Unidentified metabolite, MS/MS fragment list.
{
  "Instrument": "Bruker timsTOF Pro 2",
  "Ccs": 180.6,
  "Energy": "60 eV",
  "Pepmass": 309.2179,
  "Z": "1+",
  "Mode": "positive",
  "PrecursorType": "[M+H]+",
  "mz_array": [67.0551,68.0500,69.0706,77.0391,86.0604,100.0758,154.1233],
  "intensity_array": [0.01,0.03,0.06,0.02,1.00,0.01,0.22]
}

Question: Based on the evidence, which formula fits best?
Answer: C17H28N2O3
Question: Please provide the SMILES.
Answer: O=C(NC1CC12CCOCC2)C1COCCN1CC1CCC1
